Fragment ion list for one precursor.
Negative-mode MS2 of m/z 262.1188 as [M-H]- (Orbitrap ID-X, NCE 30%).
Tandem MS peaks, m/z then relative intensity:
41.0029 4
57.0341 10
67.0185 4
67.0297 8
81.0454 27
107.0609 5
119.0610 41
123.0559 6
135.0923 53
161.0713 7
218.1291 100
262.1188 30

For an [M-H]- ion, the uncharged species has mass 262.1188 + 1.0073 = 263.1261 Da.
Considering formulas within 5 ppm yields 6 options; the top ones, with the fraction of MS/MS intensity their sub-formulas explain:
C7H18N7O2P +0.4 ppm, 62%
C11H19F2N3S -2.7 ppm, 50%
C13H17N3O3 -3.5 ppm, 100%
In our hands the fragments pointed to C13H17N3O3: -3.5 ppm, RDBE 7.
Given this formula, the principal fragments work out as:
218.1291 C12H16N3O-, loss of carbon dioxide (CO2)
161.0713 C9H9N2O-, loss of C4H7NO2
135.0923 C8H11N2-, loss of C5H5NO3
123.0559 C6H7N2O-, loss of C7H9NO2
119.0610 C7H7N2-, loss of C6H9NO3
107.0609 C6H7N2-, loss of C7H9NO3
81.0454 C4H5N2-, loss of C9H11NO3
67.0297 C3H3N2-, loss of C10H13NO3
57.0341 C3H5O-, loss of C10H11N3O2
Interpreted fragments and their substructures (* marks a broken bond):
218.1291 *C1CCC(=O)N(C2CC2)C1c1cncn1C
81.0454 *c1cncn1C
67.0297 *c1cncn1*
57.0341 *CCC(*)=O
We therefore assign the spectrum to C1CC1N1C(=O)CCC(C(=O)O)C1c1cncn1C, a compound of formula C13H17N3O3.
